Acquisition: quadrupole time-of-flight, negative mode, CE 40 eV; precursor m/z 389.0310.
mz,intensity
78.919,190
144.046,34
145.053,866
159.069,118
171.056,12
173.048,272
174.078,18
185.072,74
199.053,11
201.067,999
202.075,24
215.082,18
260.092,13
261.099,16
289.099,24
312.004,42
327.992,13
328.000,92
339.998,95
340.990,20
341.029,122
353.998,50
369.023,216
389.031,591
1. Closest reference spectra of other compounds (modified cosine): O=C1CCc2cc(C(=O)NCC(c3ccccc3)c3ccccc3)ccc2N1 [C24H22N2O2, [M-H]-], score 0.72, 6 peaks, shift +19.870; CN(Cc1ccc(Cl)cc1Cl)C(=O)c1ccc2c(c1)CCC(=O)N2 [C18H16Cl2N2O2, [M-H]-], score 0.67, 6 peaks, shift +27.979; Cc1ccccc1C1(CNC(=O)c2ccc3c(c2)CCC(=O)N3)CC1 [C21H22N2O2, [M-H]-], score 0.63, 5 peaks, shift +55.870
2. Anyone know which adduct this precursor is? [M-H]-
3. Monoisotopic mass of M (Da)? 390.0379
4. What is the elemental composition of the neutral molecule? C18H16BrFN2O2
5. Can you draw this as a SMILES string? CN(Cc1cc(Br)ccc1F)C(=O)c1ccc2c(c1)CCC(=O)N2
